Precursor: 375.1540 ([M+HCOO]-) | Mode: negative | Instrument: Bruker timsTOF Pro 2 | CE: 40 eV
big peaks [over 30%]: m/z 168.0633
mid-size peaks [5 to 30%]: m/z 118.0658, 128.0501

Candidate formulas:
C16H21F3N2O2 (+0.9 ppm), C9H21F3N8S (-1.2 ppm), C9H18F4N8O (+5.5 ppm), C10H24ClFN6O3 (-7.4 ppm), C22H19FN2 (+7.8 ppm); 45 CHNOPSFCl formulas within 10 ppm
Which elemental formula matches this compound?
C16H21F3N2O2
Which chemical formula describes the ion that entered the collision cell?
C17H22F3N2O4-
From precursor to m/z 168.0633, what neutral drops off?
C8H14FNO4
What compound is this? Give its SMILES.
CC1(C)C(O)CC1NC(=O)NC(Cc1ccccc1)C(F)(F)F
Library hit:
3-(3-hydroxy-2,2-dimethylcyclobutyl)-1-(1,1,1-trifluoro-3-phenylpropan-2-yl)urea
